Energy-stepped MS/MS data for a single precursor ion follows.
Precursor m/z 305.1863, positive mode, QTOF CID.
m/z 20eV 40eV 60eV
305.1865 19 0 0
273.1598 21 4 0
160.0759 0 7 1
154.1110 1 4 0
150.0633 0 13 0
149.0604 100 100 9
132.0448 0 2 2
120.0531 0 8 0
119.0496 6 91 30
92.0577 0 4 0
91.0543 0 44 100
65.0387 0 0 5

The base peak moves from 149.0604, C9H9O2+, at the lowest energy to 91.0543, C7H7+, at the highest.
Which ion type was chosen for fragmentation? [M+H]+
Which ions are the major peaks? 273.1598 C16H21N2O2+, 149.0604 C9H9O2+, 119.0496 C8H7O+, 91.0543 C7H7+
Which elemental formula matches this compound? C17H24N2O3
Canonical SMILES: COCc1ccccc1C(=O)N1CCN(C2CCOC2)CC1
